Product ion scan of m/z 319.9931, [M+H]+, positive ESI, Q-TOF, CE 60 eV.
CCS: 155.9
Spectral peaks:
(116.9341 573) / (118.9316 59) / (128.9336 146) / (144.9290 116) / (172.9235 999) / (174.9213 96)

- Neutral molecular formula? C11H11BrFNO4
- Translate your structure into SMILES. O=C(c1occc1Br)N1CCC(CF)(C(=O)O)C1
- What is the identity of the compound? 1-(3-bromofuran-2-carbonyl)-3-(fluoromethyl)pyrrolidine-3-carboxylic acid
